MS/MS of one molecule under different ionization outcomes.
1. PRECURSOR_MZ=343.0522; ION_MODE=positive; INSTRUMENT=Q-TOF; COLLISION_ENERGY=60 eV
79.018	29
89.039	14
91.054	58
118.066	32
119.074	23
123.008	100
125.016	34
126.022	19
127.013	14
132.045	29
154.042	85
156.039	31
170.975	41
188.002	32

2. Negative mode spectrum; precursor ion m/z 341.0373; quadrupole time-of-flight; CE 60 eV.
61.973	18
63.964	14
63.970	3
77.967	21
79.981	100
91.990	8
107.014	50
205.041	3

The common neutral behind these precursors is 342.0449 from 343.0522 as [M+H]+, 342.0446 from 341.0373 as [M-H]-.
1. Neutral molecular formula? C14H15ClN2O4S
2. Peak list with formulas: from the [M-H]- precursor, 107.014 C6H3O2-; 79.981 H2NO2S-; 77.967 NO2S-; 63.964 O2S-
3. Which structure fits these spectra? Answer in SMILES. Cc1ccc(N(C)C(=O)c2cc(S(N)(=O)=O)c(C)o2)cc1Cl
4. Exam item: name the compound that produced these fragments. N-(3-chloro-4-methylphenyl)-N,5-dimethyl-4-sulfamoylfuran-2-carboxamide
